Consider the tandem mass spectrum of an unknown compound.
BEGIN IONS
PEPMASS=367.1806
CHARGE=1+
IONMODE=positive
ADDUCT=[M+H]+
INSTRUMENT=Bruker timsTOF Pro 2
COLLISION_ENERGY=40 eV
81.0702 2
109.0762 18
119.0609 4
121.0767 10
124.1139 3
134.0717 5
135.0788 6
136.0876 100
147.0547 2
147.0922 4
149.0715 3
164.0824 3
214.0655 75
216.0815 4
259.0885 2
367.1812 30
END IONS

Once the [M+H]+ adduct is accounted for, M = 367.1806 - 1.0073 = 366.1733 Da.
Entry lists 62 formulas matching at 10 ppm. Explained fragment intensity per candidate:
C15H20F2N8O +1.4 ppm, 100%
C17H26N4O3S +2.1 ppm, 98%
C18H19FN8 +4.5 ppm, 100%
Fragment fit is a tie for C17H26N4O3S and C18H19FN8. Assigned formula C17H26N4O3S (+2.1 ppm, RDBE 7).
Peak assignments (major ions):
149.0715 C8H9N2O+, loss of C9H18N2O2S
136.0876 C7H10N3+, loss of C10H17NO3S
134.0717 C7H8N3+, loss of C10H19NO3S
124.1139 C8H14N+, loss of C9H13N3O3S
121.0767 C7H9N2+, loss of C10H18N2O3S
119.0609 C7H7N2+, loss of C10H20N2O3S
109.0762 C6H9N2+, loss of C11H18N2O3S
Best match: C1CC1CC1(CNC(=O)C2c3cnn(C)c3CCN2S(C)(=O)=O)CC1 [C17H26N4O3S]
